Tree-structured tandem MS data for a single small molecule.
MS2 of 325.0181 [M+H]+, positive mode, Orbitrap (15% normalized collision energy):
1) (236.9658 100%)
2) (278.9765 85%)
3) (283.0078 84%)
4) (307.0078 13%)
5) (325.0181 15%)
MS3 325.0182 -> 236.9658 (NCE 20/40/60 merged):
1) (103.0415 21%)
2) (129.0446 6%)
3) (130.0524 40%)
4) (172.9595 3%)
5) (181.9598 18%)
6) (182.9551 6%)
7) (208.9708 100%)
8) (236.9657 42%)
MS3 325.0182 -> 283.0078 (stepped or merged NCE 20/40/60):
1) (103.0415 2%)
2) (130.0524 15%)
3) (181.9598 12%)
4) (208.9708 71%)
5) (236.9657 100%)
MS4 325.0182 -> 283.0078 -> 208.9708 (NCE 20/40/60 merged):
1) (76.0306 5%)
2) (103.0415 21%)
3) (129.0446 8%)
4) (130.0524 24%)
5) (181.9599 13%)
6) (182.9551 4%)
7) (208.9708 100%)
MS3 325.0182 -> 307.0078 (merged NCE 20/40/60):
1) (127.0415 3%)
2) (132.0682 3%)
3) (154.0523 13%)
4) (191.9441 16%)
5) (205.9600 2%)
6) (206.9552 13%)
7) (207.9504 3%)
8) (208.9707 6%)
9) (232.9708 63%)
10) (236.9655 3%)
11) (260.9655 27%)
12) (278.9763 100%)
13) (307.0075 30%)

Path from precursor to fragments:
C13H14BrN2O3+ -(C4H8O2)-> C9H6BrN2O+
C13H14BrN2O3+ -(C2H2O)-> C11H12BrN2O2+ -(C3H6O2)-> C8H6BrN2+
C13H14BrN2O3+ -(H2O)-> C13H12BrN2O2+
- Which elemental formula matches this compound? C13H13BrN2O3
- What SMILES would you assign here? O=C(OCC)c1[nH]c2ccc(Br)cc2c1NC(C)=O
